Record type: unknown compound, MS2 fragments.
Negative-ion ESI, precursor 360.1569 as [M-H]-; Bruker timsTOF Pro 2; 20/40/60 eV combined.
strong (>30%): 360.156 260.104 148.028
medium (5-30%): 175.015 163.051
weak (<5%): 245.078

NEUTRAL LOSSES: C5H8O2 (C5H8O2 (Boc group as isobutene + CO2)) to 260.104
FORMULA: C18H23N3O5
SMILES: Cn1c(=O)oc2cc(NC(=O)C3CCN(C(=O)OC(C)(C)C)C3)ccc21
